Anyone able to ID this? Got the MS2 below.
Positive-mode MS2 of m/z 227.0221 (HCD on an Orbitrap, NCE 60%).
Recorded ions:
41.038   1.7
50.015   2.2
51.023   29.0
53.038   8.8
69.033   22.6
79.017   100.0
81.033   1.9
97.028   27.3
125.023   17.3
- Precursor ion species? [M+H]+
- Formula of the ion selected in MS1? C9H8ClN2O3+
- What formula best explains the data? C9H7ClN2O3
- Total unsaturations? 7
- Present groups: carboxylic acid; furan; pyrazole; aryl chloride
- What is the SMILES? O=C(O)c1ccc(Cn2cc(Cl)cn2)o1
